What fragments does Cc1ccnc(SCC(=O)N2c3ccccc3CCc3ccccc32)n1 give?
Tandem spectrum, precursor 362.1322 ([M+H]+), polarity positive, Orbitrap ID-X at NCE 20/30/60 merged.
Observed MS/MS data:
# > 30 %
167.0274	139.0321
# 5–30 %
80.0490	81.0569	127.0322
# ≤ 5 %
362.1335	112.0211
